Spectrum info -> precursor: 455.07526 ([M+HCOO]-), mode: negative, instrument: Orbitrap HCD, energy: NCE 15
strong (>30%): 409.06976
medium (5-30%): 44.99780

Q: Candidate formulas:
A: C18H19FN2O4S2 (+0.1 ppm), C10H12F6N6O5 (-0.7 ppm), C12H16ClF5N4O4 (-2.4 ppm), C16H25Cl2N2O2PS (+4.7 ppm); 128 CHNOPSFCl formulas within 5 ppm
Q: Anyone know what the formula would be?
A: C18H19FN2O4S2
Q: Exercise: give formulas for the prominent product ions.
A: 409.06976 C18H18FN2O4S2-
Q: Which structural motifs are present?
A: amide; methoxy; sulfonamide; benzene ring; piperidine; pyrrolidine; thiophene
Q: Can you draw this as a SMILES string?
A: COc1ccc(F)cc1S(=O)(=O)N1CC2CC1CC2NC(=O)c1cccs1
